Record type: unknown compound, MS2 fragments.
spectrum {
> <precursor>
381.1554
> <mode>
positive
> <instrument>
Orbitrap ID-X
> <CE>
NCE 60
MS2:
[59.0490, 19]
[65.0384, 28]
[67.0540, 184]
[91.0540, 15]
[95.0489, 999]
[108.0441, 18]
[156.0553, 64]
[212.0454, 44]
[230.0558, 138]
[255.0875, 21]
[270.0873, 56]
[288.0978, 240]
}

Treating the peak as [M+H]+ leaves a neutral of 381.1554 - 1.0073 = 380.1481 Da.
The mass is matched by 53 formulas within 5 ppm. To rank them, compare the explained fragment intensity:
C20H20N4O4 -0.9 ppm, 100%
C14H21N8O3P +1.8 ppm, 100%
C13H20N10O2S -2.7 ppm, 100%
C13H17FN10O3 +3.2 ppm, 100%
Result: C20H20N4O4 (-0.9 ppm, RDBE 13). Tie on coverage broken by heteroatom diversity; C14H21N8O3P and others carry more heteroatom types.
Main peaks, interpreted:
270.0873 C14H12N3O3+, loss of C6H9NO
212.0454 C11H6N3O2+, loss of C9H15NO2
156.0553 C9H6N3+, loss of C11H15NO4
95.0489 C6H7O+, loss of C14H14N4O3
67.0540 C5H7+, loss of C15H14N4O4
We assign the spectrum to N-[1-(FURAN-2-YL)ETHYL]-5-(2-METHOXYETHYL)-4-OXO-4H,5H-PYRAZOLO[1,5-A]QUINOXALINE-2-CARBOXAMIDE, formula C20H20N4O4, SMILES COCCn1c(=O)c2cc(C(=O)NC(C)c3ccco3)nn2c2ccccc21.
A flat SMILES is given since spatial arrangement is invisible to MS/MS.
